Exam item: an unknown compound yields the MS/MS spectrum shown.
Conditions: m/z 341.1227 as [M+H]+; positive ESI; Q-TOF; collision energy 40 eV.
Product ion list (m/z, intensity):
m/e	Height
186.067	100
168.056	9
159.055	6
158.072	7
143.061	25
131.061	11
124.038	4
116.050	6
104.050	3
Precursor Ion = C15H16F3N4O2+
Formula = C15H15F3N4O2
Rdbe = 9
Smiles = O(C)C1(C(F)(F)F)CN(C(=O)Nc2cnn(-c3ccccc3)c2)C1
